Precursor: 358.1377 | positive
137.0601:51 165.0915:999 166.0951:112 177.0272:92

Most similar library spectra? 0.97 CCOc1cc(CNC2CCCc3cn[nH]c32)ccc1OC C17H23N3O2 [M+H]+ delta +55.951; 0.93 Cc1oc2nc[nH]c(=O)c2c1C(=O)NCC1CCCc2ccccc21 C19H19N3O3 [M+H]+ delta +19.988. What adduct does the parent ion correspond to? [M+H]+. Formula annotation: C16H18F3N3O3. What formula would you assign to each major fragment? 177.0272 C6H4F3N2O+; 165.0915 C10H13O2+; 137.0601 C8H9O2+. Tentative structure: CCOc1cc(CNC(=O)c2cnn(CC(F)(F)F)c2)ccc1OC. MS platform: Bruker timsTOF Pro 2. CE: 20 eV. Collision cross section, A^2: 249.1.
